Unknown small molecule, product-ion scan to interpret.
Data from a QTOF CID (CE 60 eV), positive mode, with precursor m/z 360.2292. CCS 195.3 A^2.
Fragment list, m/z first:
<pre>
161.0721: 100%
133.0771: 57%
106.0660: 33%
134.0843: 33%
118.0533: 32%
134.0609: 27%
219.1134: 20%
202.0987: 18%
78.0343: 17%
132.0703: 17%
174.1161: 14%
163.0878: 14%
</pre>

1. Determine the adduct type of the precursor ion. [M+H]+
2. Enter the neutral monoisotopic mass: 359.2209
3. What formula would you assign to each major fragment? 161.0721 C9H9N2O+, 134.0843 C8H10N2+, 133.0771 C8H9N2+, 118.0533 C7H6N2+, 106.0660 C7H8N+
4. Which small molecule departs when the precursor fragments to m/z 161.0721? C11H21NO2
5. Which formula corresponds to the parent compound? C20H29N3O3
6. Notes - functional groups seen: amide; aniline nitrogen; pyridine; morpholine
7. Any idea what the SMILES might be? n1cc(C(=O)N(CC2CCOC2)C2CC2)ccc1N1CC(C)OC(C)C1
8. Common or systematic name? N-cyclopropyl-6-(2,6-dimethylmorpholin-4-yl)-N-[(oxolan-3-yl)methyl]pyridine-3-carboxamide
